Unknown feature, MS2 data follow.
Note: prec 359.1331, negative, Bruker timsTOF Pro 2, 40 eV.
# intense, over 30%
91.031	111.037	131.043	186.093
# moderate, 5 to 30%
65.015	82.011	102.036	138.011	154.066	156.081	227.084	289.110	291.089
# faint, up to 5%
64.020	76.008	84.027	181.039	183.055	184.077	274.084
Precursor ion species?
[M-H]-
Neutral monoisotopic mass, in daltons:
360.1398
Formula, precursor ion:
C18H17F2N4O2-
Which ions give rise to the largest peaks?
291.089 C16H11N4O2-, 227.084 C13H11N2O2-, 186.093 C12H12NO-, 184.077 C12H10NO-, 156.081 C11H10N-, 154.066 C11H8N-, 138.011 C5HFN3O-, 131.043 C5H5F2N2-
Fragment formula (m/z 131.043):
C5H5F2N2-
Which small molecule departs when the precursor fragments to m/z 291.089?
C2H6F2
So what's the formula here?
C18H18F2N4O2
What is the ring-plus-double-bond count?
11
Detected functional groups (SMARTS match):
amide; nitrile; benzene ring; pyrazole
Resolved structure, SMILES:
c1(C(F)F)c(C(=O)NC2(c3cccc(C#N)c3)CCOCC2)cnn1C
